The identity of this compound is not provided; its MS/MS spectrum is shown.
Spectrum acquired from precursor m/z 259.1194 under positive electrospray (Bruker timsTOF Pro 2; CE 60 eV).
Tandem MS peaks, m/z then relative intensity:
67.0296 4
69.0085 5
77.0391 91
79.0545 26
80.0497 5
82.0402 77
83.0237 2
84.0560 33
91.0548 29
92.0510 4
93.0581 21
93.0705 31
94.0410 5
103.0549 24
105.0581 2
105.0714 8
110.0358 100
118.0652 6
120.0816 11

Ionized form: [M+H]+
Determine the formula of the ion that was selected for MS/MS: C13H15N4O2+
What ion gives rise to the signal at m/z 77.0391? C6H5+
What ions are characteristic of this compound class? 91.0548 = benzyl/tropylium; 77.0391 = phenyl
Molecular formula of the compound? C13H14N4O2
Substructure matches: amide; benzene ring; pyrazole
Assigned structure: CCc1ccc(NC(=O)C(=O)Nc2cc[nH]n2)cc1
